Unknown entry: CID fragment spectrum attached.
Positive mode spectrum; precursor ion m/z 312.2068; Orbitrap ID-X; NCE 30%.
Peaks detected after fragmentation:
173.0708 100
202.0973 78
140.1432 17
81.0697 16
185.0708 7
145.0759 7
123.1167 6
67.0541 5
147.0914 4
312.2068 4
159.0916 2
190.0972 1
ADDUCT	[M+H]+
FORMULA	C19H25N3O
SMILES	Cn1ccc2ccc(NC(=O)N3CC4CCCCCCC43)cc21
